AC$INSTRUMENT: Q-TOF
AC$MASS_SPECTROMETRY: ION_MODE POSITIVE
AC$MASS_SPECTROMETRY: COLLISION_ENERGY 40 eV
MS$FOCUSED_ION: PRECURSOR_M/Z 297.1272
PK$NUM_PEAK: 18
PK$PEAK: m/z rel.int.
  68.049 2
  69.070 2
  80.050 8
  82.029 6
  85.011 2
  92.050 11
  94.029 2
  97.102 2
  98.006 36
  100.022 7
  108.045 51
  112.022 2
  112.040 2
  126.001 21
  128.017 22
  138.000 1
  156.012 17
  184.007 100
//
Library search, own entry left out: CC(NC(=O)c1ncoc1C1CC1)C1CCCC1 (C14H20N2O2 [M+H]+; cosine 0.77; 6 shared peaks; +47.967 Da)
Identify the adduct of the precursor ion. [M+H]+
Predicted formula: C14H20N2O3S
Structural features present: amide; sulfone; pyridine
Structure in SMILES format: CC(C)C1(CNC(=O)c2ncccc2S(C)(=O)=O)CC1
What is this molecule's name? 3-methanesulfonyl-N-{[1-(propan-2-yl)cyclopropyl]methyl}pyridine-2-carboxamide
